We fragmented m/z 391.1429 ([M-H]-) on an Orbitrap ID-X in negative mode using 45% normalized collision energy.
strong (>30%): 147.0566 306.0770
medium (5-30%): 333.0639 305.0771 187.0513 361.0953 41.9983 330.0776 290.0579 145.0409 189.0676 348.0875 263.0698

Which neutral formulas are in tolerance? C17H27F2N2O2PS (+0.7 ppm), C16H23F3N4O2S (+2.0 ppm), C13H31Cl2N4O3P (-2.3 ppm), C10H28N6O6S2 (-2.5 ppm), C21H20N4O4 (+4.4 ppm); 67 CHNOPSFCl formulas within 5 ppm. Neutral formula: C21H20N4O4. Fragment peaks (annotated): 361.0953 C19H13N4O4-; 348.0875 C18H12N4O4-; 333.0639 C17H9N4O4-; 290.0579 C16H8N3O3-; 187.0513 C10H7N2O2-; 41.9983 CNO-. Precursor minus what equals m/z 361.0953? C2H6. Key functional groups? amide, benzene ring. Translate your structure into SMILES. CC(=O)Nc1cccc(-c2nc(-c3ccc4c(c3)oc(=O)n4C(C)C)no2)c1C. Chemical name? N-(2-METHYL-3-{3-[2-OXO-3-(PROPAN-2-YL)-2,3-DIHYDRO-1,3-BENZOXAZOL-6-YL]-1,2,4-OXADIAZOL-5-YL}PHENYL)ACETAMIDE.
